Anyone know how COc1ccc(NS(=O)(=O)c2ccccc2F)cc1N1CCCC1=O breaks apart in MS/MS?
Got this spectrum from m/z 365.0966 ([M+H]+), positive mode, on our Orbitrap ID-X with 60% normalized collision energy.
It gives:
69.0333;370 <C4H5O+>|84.0442;128 <C4H6NO+>|108.0442;320|118.0650;148 <C8H8N+>|120.0443;169 <C7H6NO+>|135.0551;70 <C7H7N2O+>|137.0708;83 <C7H9N2O+>|143.0601;75 <C9H7N2+>|145.0759;439 <C9H9N2+>|146.0598;85 <C9H8NO+>|147.0551;65 <C8H7N2O+>|155.0601;92 <C10H7N2+>|163.0864;140 <C9H11N2O+>|173.0709;218 <C10H9N2O+>|174.0787;544 <C10H10N2O+>|175.0865;71 <C10H11N2O+>|178.0862;143 <C10H12NO2+>|190.0736;62 <C10H10N2O2+>|191.0813;999 <C10H11N2O2+>|205.0970;844 <C11H13N2O2+>
